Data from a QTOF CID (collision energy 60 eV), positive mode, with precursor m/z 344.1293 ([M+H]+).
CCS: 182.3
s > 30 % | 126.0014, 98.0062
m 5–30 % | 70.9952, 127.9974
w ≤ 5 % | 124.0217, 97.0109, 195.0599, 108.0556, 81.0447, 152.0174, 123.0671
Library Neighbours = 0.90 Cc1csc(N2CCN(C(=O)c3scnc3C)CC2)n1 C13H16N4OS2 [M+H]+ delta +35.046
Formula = C15H17N7OS
Fragments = 195.0599 C9H11N2OS+; 126.0014 C5H4NOS+; 98.0062 C4H4NS+
Rdbe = 11
Smiles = Cc1nc2cncc(N3CCN(C(=O)c4scnc4C)CC3)n2n1
Name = 1-(4-methyl-1,3-thiazole-5-carbonyl)-4-{2-methyl-[1,2,4]triazolo[1,5-a]pyrazin-5-yl}piperazine
